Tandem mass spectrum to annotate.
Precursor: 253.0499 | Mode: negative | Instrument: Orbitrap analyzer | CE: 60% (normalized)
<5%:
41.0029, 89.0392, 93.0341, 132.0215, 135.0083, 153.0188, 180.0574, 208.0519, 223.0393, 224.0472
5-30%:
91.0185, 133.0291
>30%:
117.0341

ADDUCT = [M-H]-
PRECURSOR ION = C15H9O4-
FRAGMENTS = 133.0291 C8H5O2-, 117.0341 C8H5O-, 91.0185 C6H3O-
FORMULA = C15H10O4
RDBE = 11
NAME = 7,4'-Dihydroxyflavone
SMILES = O=c1cc(-c2ccc(O)cc2)oc2cc(O)ccc12
